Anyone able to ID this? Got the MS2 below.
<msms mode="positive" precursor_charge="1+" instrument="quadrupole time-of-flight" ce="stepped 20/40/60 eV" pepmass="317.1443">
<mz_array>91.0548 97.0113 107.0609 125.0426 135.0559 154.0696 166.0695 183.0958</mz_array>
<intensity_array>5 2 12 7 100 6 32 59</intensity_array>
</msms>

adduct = [M+H]+
neutral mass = 316.1358
precursor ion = C16H21N4OS+
formula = C16H20N4OS
rdbe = 9
groups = urea, pyridine, thiazole
smiles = Cc1nc2c(s1)CCCC2CNC(=O)Nc1cnccc1C
